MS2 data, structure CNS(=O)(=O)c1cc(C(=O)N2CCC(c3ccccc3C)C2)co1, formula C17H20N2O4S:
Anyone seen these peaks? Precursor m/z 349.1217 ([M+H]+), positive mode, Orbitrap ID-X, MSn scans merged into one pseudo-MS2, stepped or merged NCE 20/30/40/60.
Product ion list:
55.0178	19
83.0126	35
96.0443	13
105.0698	31
130.0776	13
145.1011	78
188.0013	100
349.1216	42
